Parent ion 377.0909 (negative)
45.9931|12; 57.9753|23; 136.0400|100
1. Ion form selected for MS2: [M+Cl]-
2. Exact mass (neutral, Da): 342.1216
3. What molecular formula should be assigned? C18H18N2O5
4. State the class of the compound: Organic acids and derivatives > Carboxylic acids and derivatives > Amino acids, peptides, and analogues
5. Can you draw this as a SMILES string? CCOC(=O)C(Cc1ccc([N+](=O)[O-])cc1)NC(=O)c1ccccc1
6. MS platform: Orbitrap ID-X
7. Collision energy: NCE 60
